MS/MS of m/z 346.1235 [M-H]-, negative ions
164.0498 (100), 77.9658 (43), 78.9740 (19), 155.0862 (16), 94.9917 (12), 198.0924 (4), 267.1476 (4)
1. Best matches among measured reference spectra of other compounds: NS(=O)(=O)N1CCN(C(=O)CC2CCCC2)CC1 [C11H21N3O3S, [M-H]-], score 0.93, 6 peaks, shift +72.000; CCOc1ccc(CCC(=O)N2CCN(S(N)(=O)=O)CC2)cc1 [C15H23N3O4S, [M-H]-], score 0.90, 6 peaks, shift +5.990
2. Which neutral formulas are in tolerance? C17H21N3O3S (+1.2 ppm), C16H26ClNO3S (-4.1 ppm), C10H15F6N7 (+4.2 ppm), C10H22FN3O9 (-9.3 ppm); 71 CHNOPSFCl formulas within 10 ppm
3. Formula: C17H21N3O3S
4. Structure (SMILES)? NS(=O)(=O)N1CCN(C(=O)CCc2ccc3ccccc3c2)CC1
5. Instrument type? Bruker timsTOF Pro 2
6. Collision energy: 40 eV
7. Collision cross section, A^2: 191.8
